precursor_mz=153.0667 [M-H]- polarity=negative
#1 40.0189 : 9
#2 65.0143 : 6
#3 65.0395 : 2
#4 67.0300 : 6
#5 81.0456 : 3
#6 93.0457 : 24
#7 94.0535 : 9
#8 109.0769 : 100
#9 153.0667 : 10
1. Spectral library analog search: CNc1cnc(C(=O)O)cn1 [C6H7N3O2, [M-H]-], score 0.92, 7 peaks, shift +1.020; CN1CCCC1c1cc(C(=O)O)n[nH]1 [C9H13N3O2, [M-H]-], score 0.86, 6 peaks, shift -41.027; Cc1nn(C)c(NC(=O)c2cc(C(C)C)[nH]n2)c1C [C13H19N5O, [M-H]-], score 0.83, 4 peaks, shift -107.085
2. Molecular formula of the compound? C7H10N2O2
3. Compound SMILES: CC(C)c1cc(C(=O)O)n[nH]1
4. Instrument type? Orbitrap ID-X, MSn scans merged into one pseudo-MS2
5. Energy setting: merged NCE 15/20/40/60
